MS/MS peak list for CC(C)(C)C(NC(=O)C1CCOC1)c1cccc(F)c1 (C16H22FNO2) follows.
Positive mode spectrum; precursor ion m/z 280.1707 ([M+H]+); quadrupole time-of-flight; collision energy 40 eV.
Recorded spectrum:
+++ (>30%) at m/z 103.0547, 109.0453 [C7H6F+], 123.0609.
++ (5-30%) at m/z 99.0446 [C5H7O2+].
+ (<5%) at m/z 71.0497 [C4H7O+], 77.0392, 83.0299.
